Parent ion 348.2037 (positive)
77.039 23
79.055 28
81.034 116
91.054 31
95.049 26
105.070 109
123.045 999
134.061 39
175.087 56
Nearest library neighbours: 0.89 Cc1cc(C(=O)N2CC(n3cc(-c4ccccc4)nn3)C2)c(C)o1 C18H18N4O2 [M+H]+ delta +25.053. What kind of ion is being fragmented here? [M+H]+. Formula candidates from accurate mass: C17H25N5O3 (+2.0 ppm), C15H22FN9 (-5.2 ppm), C12H25F4N5O2 (+5.7 ppm), C17H28ClF2N3 (+7.0 ppm); 24 CHNOPSFCl formulas within 10 ppm. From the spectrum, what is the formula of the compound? C17H25N5O3. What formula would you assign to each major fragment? 175.087 C10H11N2O+, 134.061 C8H8NO+, 123.045 C7H7O2+, 81.034 C5H5O+. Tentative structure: C1(NC(=O)c2cc(C)oc2C)CCN(Cc2nc(N(C)C)no2)CC1. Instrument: Bruker timsTOF Pro 2. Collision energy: 60 eV. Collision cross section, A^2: 189.5.
